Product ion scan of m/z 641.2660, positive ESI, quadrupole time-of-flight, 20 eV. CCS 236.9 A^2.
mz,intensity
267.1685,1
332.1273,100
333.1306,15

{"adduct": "[2M+Na]+", "formula": "C16H20FNO4", "fragments": "332.1273 C16H20FNNaO4+"}
